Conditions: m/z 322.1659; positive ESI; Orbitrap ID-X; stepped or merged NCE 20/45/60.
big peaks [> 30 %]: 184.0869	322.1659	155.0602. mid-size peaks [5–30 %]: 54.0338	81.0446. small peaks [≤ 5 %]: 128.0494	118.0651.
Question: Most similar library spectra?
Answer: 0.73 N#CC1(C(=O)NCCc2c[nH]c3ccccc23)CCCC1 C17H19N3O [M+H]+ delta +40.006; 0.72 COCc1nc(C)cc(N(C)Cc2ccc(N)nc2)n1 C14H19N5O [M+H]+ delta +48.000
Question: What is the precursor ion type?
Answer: [M+H]+
Question: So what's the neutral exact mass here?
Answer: 321.1590
Question: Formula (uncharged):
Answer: C18H19N5O
Question: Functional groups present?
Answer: methoxy; benzene ring; pyrazole; pyrimidine
Question: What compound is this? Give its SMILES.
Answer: c1cc(N2CC(OC)(c3ccnn3C)C2)nc(-c2ccccc2)n1
